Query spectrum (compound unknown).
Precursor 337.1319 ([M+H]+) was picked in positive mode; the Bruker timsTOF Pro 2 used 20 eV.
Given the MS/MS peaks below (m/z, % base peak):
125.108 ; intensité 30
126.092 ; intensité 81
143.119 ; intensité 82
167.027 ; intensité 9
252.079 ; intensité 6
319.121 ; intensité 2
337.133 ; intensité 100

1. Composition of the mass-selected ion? C17H22ClN2O3+
2. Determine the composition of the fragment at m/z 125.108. C7H13N2+
3. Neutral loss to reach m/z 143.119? C10H7ClO2
4. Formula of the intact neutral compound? C17H21ClN2O3
5. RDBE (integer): 8
6. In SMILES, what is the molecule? CC(CN1CCCC1=O)NC(=O)Cc1cc(Cl)cc2c1OCC2
